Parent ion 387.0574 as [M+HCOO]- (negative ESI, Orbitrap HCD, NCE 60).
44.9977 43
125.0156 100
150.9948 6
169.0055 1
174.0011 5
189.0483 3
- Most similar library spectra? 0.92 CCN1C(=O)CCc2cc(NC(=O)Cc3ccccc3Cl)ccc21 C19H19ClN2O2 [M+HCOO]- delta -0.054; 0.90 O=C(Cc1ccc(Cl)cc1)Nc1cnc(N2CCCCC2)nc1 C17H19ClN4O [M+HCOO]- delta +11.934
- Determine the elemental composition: C18H15ClN2OS
- Assigned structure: Cc1nc(-c2cccc(NC(=O)Cc3ccc(Cl)cc3)c2)cs1
